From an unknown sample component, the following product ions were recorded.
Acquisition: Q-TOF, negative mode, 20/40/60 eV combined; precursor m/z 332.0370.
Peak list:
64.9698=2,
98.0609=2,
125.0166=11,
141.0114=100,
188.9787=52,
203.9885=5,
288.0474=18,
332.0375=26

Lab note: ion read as [M-H]-, so M = 332.0370 + 1.0073 = 333.0443 Da.
Only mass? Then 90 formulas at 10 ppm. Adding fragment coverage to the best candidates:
C8H13F2N3O7S +0.1 ppm, 100%
C12H8FN7O2S -0.4 ppm, 100%
C13H16ClNO5S +1.5 ppm, 100%
C13H12N5O2PS -2.0 ppm, 100%
Product-ion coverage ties C13H16ClNO5S with C8H13F2N3O7S; formula assigned as C13H16ClNO5S (+1.5 ppm, RDBE 6).
Product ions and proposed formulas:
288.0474 C12H15ClNO3S-, loss of carbon dioxide (CO2)
203.9885 C7H7ClNO2S-, loss of C6H8O3
188.9787 C7H6ClO2S-, loss of C6H9NO3
141.0114 C7H6ClO-, loss of C6H9NO4S
125.0166 C7H6Cl-, loss of C6H9NO5S
Substructure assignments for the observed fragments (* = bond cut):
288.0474 *c1cc(S(=O)(=O)N2CCCC(O)C2)cc(Cl)c1C
188.9787 *c1cc(S(*)(=O)=O)cc(Cl)c1C
125.0166 *c1cc(*)c(C)c(Cl)c1
Everything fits 3-chloro-5-{[(3R)-3-hydroxypiperidin-1-yl]sulfonyl}-2-methylbenzoic acid, C13H16ClNO5S, SMILES Cc1c(Cl)cc(S(=O)(=O)N2CCCC(O)C2)cc1C(=O)O.
